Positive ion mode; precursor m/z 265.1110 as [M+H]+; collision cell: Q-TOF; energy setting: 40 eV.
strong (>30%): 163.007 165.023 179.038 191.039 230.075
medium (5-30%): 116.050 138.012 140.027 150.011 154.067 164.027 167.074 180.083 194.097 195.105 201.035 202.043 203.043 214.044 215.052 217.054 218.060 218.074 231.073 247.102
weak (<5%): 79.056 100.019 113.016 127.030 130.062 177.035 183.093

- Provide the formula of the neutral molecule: C14H17ClN2O
- Which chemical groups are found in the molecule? alcohol, aniline nitrogen, nitrile, benzene ring, piperidine, aryl chloride
- Putative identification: 3-chloro-2-[4-(1-hydroxyethyl)piperidin-1-yl]benzonitrile
- Structure, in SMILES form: OC(C)C1CCN(c2c(Cl)cccc2C#N)CC1
